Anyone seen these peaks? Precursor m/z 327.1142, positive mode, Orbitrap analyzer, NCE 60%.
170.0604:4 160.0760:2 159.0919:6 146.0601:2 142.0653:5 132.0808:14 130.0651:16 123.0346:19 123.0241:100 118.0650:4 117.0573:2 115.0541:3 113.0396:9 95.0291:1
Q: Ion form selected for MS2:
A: [M+H]+
Q: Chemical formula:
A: C18H15FN2O3
Q: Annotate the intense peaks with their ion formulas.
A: 170.0604 C11H8NO+, 159.0919 C10H11N2+, 142.0653 C10H8N+, 132.0808 C9H10N+, 130.0651 C9H8N+, 123.0241 C7H4FO+, 118.0650 C8H8N+
Q: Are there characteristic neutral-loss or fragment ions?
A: 159.0919 = tryptophan immonium, 130.0651 = indolylmethyl (quinolinium)
Q: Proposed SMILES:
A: O=C(NC(Cc1c[nH]c2ccccc12)C(=O)O)c1ccc(F)cc1
